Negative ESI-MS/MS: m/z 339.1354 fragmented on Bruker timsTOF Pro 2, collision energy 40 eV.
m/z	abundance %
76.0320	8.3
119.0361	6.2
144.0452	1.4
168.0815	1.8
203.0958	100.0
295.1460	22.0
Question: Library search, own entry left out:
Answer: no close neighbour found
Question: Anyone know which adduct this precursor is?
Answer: [M-H]-
Question: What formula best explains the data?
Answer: C19H20N2O4
Question: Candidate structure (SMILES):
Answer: O=C(O)c1ccc(C(=O)N(Cc2ccncc2)CC2CCCO2)cc1
